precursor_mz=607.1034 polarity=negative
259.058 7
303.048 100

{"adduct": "[2M-H]-", "formula": "C11H16N2O4S2", "fragments": "303.048 C11H15N2O4S2-, 259.058 C10H15N2O2S2-", "smiles": "OC(=O)C1CN(S(=O)(=O)c2sc(C)nc2C)CC1C", "instrument": "Bruker timsTOF Pro 2", "collision_energy": "20 eV", "ccs": "222.3"}
